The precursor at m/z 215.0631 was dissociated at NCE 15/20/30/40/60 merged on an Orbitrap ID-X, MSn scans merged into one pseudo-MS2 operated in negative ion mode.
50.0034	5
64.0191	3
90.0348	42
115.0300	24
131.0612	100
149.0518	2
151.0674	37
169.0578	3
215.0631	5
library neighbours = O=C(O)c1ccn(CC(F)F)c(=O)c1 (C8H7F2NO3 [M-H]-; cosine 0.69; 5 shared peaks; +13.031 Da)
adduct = [M-H]-
candidate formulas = C4H11ClF2N6 (+0.9 ppm), C14H13Cl (-0.9 ppm), C12H9FN2O (+2.2 ppm), C9H10F2N2O2 (-3.0 ppm)
formula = C9H10F2N2O2
groups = carboxylic acid; pyrazole
smiles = O=C(O)Cn1nc(C(F)F)c2c1CCC2
